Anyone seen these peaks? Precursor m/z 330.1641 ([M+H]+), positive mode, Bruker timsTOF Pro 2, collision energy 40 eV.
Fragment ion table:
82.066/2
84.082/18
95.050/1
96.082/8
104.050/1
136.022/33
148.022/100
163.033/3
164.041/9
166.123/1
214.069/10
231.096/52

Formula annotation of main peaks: 231.096 C13H15N2S+; 214.069 C13H12NS+; 148.022 C8H6NS+; 136.022 C7H6NS+; 84.082 C5H10N+
Can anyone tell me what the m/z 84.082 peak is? C5H10N+
Interpret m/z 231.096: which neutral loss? C5H9NO
Formula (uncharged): C18H23N3OS
Give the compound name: 1-{[(1,3-benzothiazol-2-yl)methyl]amino}-N-(cyclopropylmethyl)cyclopentane-1-carboxamide
Putative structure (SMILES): O=C(NCC1CC1)C1(NCc2nc3ccccc3s2)CCCC1
